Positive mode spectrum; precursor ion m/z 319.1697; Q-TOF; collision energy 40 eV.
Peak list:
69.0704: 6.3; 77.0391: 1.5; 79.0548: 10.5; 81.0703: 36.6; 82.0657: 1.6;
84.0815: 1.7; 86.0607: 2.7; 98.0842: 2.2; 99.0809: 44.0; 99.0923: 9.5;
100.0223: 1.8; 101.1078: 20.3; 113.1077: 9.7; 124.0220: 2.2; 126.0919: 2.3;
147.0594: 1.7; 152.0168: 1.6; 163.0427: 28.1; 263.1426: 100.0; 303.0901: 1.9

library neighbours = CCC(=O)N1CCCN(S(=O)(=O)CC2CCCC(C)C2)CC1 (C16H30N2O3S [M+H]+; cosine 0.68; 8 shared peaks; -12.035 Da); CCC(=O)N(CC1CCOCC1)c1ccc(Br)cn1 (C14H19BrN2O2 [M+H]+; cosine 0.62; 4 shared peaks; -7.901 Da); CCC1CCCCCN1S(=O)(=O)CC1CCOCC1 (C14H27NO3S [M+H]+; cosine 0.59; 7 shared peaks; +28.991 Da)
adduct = [M+H]+
neutral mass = 318.1613
candidate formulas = C14H26N2O4S (+3.4 ppm), C14H26F4OS (-5.1 ppm), C7H21ClF2N10 (+5.3 ppm), C11H24F2N2O6 (+6.9 ppm); 33 CHNOPSFCl formulas within 10 ppm
formula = C14H26N2O4S
fragments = 263.1426 C11H23N2O3S+, 163.0427 C6H11O3S+, 113.1077 C6H13N2+, 101.1078 C5H13N2+, 99.0923 C5H11N2+, 99.0809 C6H11O+, 81.0703 C6H9+, 79.0548 C6H7+
rdbe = 3
smiles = C1COCCC1CS(=O)(=O)N1CCCN(C(=O)CC)CC1
